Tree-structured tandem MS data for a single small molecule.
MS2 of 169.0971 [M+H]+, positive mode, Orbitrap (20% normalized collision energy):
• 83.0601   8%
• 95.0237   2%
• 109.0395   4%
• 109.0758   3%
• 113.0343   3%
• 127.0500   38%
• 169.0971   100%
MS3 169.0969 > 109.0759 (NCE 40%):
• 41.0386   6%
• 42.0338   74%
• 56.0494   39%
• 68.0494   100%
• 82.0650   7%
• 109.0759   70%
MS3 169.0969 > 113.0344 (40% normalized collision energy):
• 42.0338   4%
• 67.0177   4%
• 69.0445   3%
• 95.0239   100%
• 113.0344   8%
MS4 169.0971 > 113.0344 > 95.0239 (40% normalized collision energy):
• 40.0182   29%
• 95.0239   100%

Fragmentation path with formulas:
C8H13N2O2+ -(C2H4O2)-> C6H9N2+
C8H13N2O2+ -(C4H8)-> C4H5N2O2+ -(H2O)-> C4H3N2O+
FORMULA: C8H12N2O2
SMILES: CC(C)c1nn(C)cc1C(=O)O
